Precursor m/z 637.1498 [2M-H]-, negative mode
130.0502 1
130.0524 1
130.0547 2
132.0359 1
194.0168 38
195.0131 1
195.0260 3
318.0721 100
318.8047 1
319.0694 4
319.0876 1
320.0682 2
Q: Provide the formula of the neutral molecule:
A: C15H14FN3O2S
Q: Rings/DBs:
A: 10
Q: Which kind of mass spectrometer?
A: Bruker timsTOF Pro 2
Q: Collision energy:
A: 60 eV
Q: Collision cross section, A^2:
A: 233.5
